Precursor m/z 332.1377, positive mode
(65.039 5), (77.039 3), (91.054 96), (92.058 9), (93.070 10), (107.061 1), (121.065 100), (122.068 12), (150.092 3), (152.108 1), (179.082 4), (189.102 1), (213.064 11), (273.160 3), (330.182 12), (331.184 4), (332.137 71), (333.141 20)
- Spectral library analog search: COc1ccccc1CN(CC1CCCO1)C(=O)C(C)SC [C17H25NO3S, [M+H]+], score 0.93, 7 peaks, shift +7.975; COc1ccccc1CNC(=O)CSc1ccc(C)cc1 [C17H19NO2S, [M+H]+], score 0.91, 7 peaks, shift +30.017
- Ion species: [M+Na]+
- Which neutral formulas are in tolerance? C13H22F3N3S (-0.6 ppm), C15H20FN3O3 (-1.3 ppm), C9H21FN7O2P (+2.1 ppm), C18H19N3O2 (+2.4 ppm), C8H17F2N9O2 (+3.7 ppm); 25 CHNOPSFCl formulas within 10 ppm
- Based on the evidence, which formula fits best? C18H19N3O2
- Total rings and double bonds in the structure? 11
- Deduced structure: NC(=O)c1cccc(CCNC(=O)N2Cc3ccccc3C2)c1
- Instrument: Bruker timsTOF Pro 2
- Which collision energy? stepped 20/40/60 eV
- CCS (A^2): 180.4
